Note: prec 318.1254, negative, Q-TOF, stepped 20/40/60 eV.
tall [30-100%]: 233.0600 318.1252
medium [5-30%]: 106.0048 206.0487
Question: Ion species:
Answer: [M-H]-
Question: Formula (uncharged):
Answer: C19H17N3O2
Question: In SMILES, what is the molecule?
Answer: N#Cc1nc(-c2cccc3ccccc23)oc1NCC1CCCO1
Question: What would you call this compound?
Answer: 2-(naphthalen-1-yl)-5-{[(oxolan-2-yl)methyl]amino}-1,3-oxazole-4-carbonitrile
